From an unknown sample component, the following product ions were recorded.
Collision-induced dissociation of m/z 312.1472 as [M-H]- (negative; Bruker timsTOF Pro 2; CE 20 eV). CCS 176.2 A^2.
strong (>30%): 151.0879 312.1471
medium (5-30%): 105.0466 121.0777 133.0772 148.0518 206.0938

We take [M-H]-, so the intact neutral weighs 312.1472 + 1.0073 = 313.1545 Da.
Neutral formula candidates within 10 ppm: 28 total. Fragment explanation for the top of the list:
C16H19N5O2 +1.9 ppm, 100%
C11H20ClN9 +4.7 ppm, 100%
C11H17F2N9 -9.6 ppm, 100%
C11H20ClN9 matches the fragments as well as C16H19N5O2; still, the formula is C16H19N5O2 (+1.9 ppm, RDBE 10).
Diagnostic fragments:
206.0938 C10H12N3O2-, loss of C6H6N2
151.0879 C8H11N2O-, loss of C8H7N3O
148.0518 C7H6N3O-, loss of C9H12N2O
133.0772 C8H9N2-, loss of C8H9N3O2
121.0777 C7H9N2-, loss of C9H9N3O2
105.0466 C6H5N2-, loss of C10H13N3O2
Fragment-to-structure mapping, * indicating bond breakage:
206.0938 *C(=O)NCC1CCCOC1c1ccn[nH]1
151.0879 *C1CCCOC1c1ccn[nH]1
148.0518 *NC(=O)c1ccc(C#N)n1C
105.0466 *c1ccc(C#N)n1C
It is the C16H19N5O2 compound drawn as Cn1c(C#N)ccc1C(=O)NCC1CCCOC1c1ccn[nH]1.
Positional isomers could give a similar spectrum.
